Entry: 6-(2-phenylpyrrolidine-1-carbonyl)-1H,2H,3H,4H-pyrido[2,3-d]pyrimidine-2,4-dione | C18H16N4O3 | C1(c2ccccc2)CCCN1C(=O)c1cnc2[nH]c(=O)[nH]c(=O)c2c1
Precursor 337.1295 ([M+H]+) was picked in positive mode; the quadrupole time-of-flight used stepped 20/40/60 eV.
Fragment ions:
strong (>30%): 147.020 [C7H3N2O2+] 190.026 [C8H4N3O3+] 337.130 [C18H17N4O3+]
medium (5-30%): 91.055 [C7H7+] 131.086 [C10H11+]
weak (<5%): 79.029 116.062 [C9H8+] 119.025 129.071 [C10H9+] 146.097 [C10H12N+] 162.031 [C7H4N3O2+] 207.051 [C8H7N4O3+]
Ion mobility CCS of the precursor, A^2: 175.8
